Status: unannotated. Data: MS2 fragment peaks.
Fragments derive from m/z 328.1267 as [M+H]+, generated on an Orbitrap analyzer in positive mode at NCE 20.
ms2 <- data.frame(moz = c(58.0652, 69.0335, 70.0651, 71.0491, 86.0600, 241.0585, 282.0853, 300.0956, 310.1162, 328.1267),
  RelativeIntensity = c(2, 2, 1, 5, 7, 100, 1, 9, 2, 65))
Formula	C15H16F3N3O2
Groups	secondary amine, benzene ring, trifluoromethyl
Smiles	FC(F)(F)Cc1noc(-c2cccc(CNC3CCOC3)c2)n1
